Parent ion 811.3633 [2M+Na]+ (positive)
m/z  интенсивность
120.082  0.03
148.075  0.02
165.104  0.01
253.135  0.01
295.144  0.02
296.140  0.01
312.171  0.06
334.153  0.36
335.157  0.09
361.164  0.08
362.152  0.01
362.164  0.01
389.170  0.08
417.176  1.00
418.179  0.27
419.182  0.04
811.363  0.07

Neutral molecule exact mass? 394.1866. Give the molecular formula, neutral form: C19H22N8O2. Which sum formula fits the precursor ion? C38H44N16NaO4+. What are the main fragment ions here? 417.176 C19H22N8NaO2+. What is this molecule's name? 3-[N-phenyl-1-(1-{[1,2,3,4]tetrazolo[1,5-b]pyridazin-6-yl}piperidin-4-yl)formamido]propanamide. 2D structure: NC(=O)CCN(C(=O)C1CCN(c2ccc3nnnn3n2)CC1)c1ccccc1. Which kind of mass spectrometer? Bruker timsTOF Pro 2. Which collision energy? stepped 20/40/60 eV. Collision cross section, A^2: 267.9.
